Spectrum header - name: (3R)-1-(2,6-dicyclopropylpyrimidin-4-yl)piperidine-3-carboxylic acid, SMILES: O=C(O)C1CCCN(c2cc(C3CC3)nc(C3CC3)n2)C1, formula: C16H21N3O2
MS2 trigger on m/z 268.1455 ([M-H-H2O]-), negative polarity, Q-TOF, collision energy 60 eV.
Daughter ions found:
m/e | 115.0304 | 116.0378 | 117.0454
INTENSITY | 283 | 1000 | 625
Collision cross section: 165.7
